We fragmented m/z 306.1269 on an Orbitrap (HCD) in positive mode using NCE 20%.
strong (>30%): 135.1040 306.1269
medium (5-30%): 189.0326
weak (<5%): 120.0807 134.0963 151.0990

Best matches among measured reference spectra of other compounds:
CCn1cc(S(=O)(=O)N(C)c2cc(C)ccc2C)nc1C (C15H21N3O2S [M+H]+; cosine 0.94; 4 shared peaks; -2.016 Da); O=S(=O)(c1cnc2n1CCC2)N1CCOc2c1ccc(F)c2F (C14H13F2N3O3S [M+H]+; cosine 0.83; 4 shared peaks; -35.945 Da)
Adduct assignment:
[M+H]+
Candidate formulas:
C15H19N3O2S (-0.6 ppm), C7H21ClFN7OS (-1.5 ppm), C8H19N9S2 (-2.8 ppm); 21 CHNOPSFCl formulas within 5 ppm
Which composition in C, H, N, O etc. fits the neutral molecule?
C15H19N3O2S
Connectivity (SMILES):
CCc1cccc(C)c1NS(=O)(=O)c1cnc2n1CCC2
